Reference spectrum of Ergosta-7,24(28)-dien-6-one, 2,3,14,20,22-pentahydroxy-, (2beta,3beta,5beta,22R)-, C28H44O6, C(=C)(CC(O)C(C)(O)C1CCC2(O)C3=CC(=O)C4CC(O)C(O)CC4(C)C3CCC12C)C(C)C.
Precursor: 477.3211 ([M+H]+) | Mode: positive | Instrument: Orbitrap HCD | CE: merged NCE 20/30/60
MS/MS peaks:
S [>30%] | 55.0542	81.0697	93.0697	95.0854	105.0697	107.0854	111.0803	119.0853	121.1011	145.1010	173.0963	219.1386
